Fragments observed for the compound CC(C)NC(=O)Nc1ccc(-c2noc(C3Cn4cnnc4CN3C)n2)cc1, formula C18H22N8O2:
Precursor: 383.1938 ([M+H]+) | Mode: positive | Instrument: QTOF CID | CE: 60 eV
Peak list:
strong (>30%): 93.0575 [C6H7N+] 96.0560 [C4H6N3+] 132.0544 [C7H6N3+] 137.0825 [C6H9N4+] 158.0354 [C8H4N3O+]
medium (5-30%): 70.0400 [C2H4N3+] 83.0476 83.0602 [C4H7N2+] 90.0340 [C6H4N+] 106.0656 109.0760 [C6H9N2+] 110.0717 [C5H8N3+] 123.0669 [C5H7N4+] 134.0716 [C7H8N3+] 172.0510 [C9H6N3O+] 186.0299 [C9H4N3O2+]
CCS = 206.0
